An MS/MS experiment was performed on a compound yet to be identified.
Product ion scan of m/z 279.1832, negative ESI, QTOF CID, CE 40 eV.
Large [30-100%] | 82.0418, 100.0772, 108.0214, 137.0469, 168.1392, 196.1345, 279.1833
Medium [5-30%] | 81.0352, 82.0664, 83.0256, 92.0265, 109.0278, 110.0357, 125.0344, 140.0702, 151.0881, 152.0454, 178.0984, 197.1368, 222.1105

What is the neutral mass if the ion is [M-H]-? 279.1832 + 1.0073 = 280.1905 Da.
Of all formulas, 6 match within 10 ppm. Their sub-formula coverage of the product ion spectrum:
C14H24N4O2 +2.0 ppm, 99%
C11H25FN4O3 -2.1 ppm, 73%
C12H29N2O3P -3.9 ppm, 76%
C9H25ClN8 +5.0 ppm, 61%
Peak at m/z 152.0454: consistent with C6H6N3O2- from C14H24N4O2, impossible for C12H29N2O3P.
Best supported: C14H24N4O2, mass error +2.0 ppm, RDBE 5.
Peak-by-peak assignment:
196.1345 C11H18NO2-, loss of C3H5N3
168.1392 C10H18NO-, loss of C4H5N3O
152.0454 C6H6N3O2-, loss of C8H17N
137.0469 C5H5N4O-, loss of C9H18O
108.0214 C4H2N3O-, loss of C10H21NO
100.0772 C5H10NO-, loss of C9H13N3O
82.0418 C3H4N3-, loss of C11H19NO2
These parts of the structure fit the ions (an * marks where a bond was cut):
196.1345 *C(=O)C(CC(C)C)NC(=O)C(C)(C)C
168.1392 *C(CC(C)C)NC(=O)C(C)(C)C
137.0469 *NC(*)C(=O)Nc1cn[nH]c1
108.0214 *C(=O)Nc1cn[nH]c1
Compound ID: (2S)-2-(2,2-dimethylpropanamido)-4-methyl-N-(1H-pyrazol-4-yl)pentanamide; molecular formula C14H24N4O2; SMILES CC(C)CC(NC(=O)C(C)(C)C)C(=O)Nc1cn[nH]c1
